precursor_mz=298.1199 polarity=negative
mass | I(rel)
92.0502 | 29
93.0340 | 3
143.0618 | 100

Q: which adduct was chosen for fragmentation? [M-H]-
Which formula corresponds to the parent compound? C16H17N3O3
Parent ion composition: C16H16N3O3-
Note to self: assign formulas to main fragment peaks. 143.0618 C9H7N2-; 92.0502 C6H6N-
Report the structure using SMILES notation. O=C(O)C1CCCN(C(=O)c2cncn2-c2ccccc2)C1
Instrument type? Bruker timsTOF Pro 2
Collision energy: 40 eV
Collision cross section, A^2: 178.1
